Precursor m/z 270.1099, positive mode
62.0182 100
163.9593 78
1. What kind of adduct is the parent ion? [M+Na]+
2. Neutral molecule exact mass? 247.1208
3. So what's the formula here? C14H17NO3
4. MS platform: Orbitrap ID-X
5. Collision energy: 30% (normalized)
